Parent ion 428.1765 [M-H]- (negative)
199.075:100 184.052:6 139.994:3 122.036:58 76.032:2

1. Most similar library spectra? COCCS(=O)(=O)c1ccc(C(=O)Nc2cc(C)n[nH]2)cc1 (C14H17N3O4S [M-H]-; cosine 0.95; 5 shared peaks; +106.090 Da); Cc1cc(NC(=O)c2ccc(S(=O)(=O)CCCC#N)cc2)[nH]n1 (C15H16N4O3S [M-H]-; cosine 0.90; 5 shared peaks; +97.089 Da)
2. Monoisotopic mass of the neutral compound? 429.1835
3. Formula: C21H27N5O3S
4. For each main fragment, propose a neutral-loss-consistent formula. 122.036 C5H4N3O-
5. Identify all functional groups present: amide; nitrile; sulfonamide; benzene ring; pyrazole
6. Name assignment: N-[1-(2-cyanoethyl)-3-methyl-1H-pyrazol-5-yl]-4-[cyclohexyl(methyl)sulfamoyl]benzamide
7. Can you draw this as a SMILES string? Cc1cc(NC(=O)c2ccc(S(=O)(=O)N(C)C3CCCCC3)cc2)n(CCC#N)n1
8. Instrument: Bruker timsTOF Pro 2
9. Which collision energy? 60 eV
10. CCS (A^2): 211.9
